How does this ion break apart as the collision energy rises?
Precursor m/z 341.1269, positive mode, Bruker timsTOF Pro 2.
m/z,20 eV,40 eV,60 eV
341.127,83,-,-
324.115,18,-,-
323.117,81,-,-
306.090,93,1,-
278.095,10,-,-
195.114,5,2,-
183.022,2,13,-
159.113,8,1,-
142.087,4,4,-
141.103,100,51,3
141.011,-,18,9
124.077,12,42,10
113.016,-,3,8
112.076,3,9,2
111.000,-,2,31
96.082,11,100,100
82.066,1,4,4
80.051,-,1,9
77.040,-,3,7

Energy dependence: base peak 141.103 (C7H13N2O+) at low CE -> 96.082 (C6H10N+) at high CE.
- Ion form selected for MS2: [M+H]+
- Chemical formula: C16H21ClN2O4
- Annotated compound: 2-{1-[3-(4-chlorophenoxy)propanoyl]-3-hydroxypiperidin-3-yl}acetamide
- Connectivity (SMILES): NC(=O)CC1(O)CCCN(C(=O)CCOc2ccc(Cl)cc2)C1
